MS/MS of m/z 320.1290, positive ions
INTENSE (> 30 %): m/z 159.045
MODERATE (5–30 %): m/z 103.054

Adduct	[M+H-H2O]+
Formula	C20H19NO4
Rdbe	12
Smiles	Cc1c(C(=O)NCC(C)(C(=O)O)c2ccccc2)oc2ccccc12
Instrument	Bruker timsTOF Pro 2
Collision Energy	40 eV
Ccs	172.1
